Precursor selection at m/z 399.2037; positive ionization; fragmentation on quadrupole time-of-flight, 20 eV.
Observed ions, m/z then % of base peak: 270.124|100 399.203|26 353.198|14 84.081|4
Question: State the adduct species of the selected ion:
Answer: [M+H]+
Question: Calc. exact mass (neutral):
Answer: 398.1954
Question: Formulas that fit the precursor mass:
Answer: C18H27FN4O5 (-0.3 ppm), C21H26N4O4 (+2.6 ppm), C23H30ClF3 (-6.0 ppm); 89 CHNOPSFCl formulas within 10 ppm
Question: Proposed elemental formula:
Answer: C21H26N4O4
Question: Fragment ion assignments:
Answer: 353.198 C20H25N4O2+; 270.124 C15H16N3O2+; 84.081 C5H10N+
Question: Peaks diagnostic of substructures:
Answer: 84.081 = tetrahydropyridinium (piperidine type)
Question: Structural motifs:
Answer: carboxylic acid, amide, benzene ring, piperidine, pyrazole
Question: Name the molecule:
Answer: 1-{3-[3-methyl-1-(propan-2-yl)-1H-pyrazole-4-amido]benzoyl}piperidine-2-carboxylic acid
Question: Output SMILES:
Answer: Cc1nn(C(C)C)cc1C(=O)Nc1cccc(C(=O)N2CCCCC2C(=O)O)c1
